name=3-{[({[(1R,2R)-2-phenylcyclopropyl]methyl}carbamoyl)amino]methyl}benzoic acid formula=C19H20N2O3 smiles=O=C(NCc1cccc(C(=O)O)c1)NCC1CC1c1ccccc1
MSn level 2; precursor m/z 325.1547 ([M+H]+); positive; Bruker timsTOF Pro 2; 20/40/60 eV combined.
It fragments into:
dominant: 91.055, 131.086, 148.113, 307.145, 325.156 | intermediate: 89.039, 115.055, 116.063, 129.071, 135.045, 146.097, 160.040, 174.092 | minor: 70.066, 77.039, 79.055, 103.055, 107.049, 128.063
